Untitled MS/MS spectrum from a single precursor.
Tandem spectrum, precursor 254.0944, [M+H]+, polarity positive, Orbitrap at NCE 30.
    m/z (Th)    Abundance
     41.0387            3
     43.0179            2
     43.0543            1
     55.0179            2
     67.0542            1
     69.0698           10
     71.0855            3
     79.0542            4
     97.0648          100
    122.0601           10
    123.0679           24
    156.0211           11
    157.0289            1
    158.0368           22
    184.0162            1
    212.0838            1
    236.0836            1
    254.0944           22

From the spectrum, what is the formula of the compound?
C13H16ClNO2
In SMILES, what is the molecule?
COc1ccc(NC(=O)C2CC2(C)C)cc1Cl
